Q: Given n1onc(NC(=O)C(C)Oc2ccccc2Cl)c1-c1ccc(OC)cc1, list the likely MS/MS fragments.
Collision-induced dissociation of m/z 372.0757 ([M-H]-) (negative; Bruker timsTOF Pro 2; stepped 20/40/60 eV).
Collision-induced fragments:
372.076[24]  300.053[2]
244.072[2]  239.024[10]
223.028[8]  151.006[3]
126.996[100]  111.020[20]
95.025[3]
Collision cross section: 183.2
